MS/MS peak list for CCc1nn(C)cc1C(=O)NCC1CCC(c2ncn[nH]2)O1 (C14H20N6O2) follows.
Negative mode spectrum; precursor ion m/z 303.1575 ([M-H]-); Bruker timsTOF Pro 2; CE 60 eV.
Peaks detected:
m/z = 78.035 i = 3 label = C5H4N-
m/z = 94.040 i = 6 label = C4H4N3-
m/z = 96.020 i = 6 label = C3H2N3O-
m/z = 107.049 i = 14
m/z = 108.056 i = 100 label = C5H6N3-
Collision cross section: 173.3
